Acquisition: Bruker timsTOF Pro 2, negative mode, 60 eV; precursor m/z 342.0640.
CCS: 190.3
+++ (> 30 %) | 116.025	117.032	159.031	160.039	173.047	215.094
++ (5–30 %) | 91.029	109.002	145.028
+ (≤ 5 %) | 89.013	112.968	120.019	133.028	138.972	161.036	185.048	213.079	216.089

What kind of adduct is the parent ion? [M-H]-. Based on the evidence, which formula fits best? C13H12F3N5OS. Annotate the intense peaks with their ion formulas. 116.025 C6H2N3-, 91.029 C5H3N2-, 89.013 C5HN2-. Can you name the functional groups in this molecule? amide; pyridine; trifluoromethyl. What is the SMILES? O=C(Nc1nnc(C(F)(F)F)s1)c1ccc(NCC2CC2)nc1.
